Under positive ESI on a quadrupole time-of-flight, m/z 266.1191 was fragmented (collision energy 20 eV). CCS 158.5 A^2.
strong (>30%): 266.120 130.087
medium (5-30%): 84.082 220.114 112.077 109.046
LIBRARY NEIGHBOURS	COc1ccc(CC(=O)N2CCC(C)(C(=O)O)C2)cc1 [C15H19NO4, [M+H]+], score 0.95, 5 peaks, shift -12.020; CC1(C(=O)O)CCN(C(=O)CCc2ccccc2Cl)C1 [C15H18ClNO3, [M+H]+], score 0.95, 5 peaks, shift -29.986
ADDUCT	[M+H]+
NEUTRAL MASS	265.1114
FORMULA	C14H16FNO3
NEUTRAL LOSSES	CH2O2 (formic acid (or H2O + CO)) to 220.114
DIAGNOSTIC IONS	109.046 = fluorobenzyl
SMILES	CC1(C(=O)O)CCN(C(=O)Cc2cccc(F)c2)C1
